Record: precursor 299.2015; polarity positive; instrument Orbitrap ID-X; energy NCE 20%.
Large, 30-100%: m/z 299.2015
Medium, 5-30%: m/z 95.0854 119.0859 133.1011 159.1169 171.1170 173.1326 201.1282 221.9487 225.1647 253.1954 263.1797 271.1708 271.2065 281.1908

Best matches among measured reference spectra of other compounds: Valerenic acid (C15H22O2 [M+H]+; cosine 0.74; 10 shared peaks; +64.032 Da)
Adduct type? [M+H-H2O]+
Molecular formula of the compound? C20H28O3
Give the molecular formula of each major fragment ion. 281.1908 C20H25O+; 271.2065 C19H27O+; 271.1708 C18H23O2+; 263.1797 C20H23+; 253.1954 C19H25+; 225.1647 C17H21+
What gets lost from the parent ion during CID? H2O (water) to 281.1908; CO (carbon monoxide) to 271.2065; C2H4 (ethylene) to 271.1708; H4O2 (two waters) to 263.1797
State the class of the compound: Alcohols and polyols
Give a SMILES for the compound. C=C1C2=CC(O)C(C)C1(C)CCC(C)=CCCC1(C)OC1C2=O
